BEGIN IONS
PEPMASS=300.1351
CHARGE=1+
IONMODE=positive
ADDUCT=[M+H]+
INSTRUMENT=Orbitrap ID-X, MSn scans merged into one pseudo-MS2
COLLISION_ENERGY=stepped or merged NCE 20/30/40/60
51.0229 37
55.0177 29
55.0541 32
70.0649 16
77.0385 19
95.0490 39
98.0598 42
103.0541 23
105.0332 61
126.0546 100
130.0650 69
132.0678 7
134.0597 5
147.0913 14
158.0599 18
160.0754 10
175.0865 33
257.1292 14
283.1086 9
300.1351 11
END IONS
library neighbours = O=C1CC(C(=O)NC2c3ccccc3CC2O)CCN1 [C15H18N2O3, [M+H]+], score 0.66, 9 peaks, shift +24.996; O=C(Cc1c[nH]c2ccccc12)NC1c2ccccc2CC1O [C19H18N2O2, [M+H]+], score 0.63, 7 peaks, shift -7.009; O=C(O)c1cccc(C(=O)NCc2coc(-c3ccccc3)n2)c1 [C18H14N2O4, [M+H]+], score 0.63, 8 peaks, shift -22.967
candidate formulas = C10H23Cl2N5O (-0.5 ppm), C16H17N3O3 (+2.8 ppm), C15H22ClNO3 (-3.3 ppm), C14H19F2N3S (+3.5 ppm), C8H21N5O5S (+5.0 ppm); 14 CHNOPSFCl formulas within 5 ppm
formula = C16H17N3O3
precursor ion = C16H18N3O3+
diagnostic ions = 77.0385 = phenyl
groups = amide; lactam; benzene ring
smiles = Cc1noc(-c2ccccc2)c1NC(=O)C1CCNC(=O)C1
